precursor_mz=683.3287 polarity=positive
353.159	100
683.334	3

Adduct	[2M+Na]+
Formula	C17H22N4O3
Fragments	353.159 C17H22N4NaO3+
Instrument	Bruker timsTOF Pro 2
Collision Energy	20 eV
Ccs	266.7
